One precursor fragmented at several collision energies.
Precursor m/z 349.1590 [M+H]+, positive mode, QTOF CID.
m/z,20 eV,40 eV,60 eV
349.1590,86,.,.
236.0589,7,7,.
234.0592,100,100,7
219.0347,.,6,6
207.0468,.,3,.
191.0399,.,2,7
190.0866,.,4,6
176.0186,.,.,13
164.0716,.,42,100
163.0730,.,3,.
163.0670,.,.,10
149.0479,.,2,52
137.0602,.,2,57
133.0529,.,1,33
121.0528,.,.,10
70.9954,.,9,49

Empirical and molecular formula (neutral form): C18H24N2O3S
Molecular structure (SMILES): COc1ccc(-c2nc(CN3CC(C)OCC3C)cs2)c(OC)c1
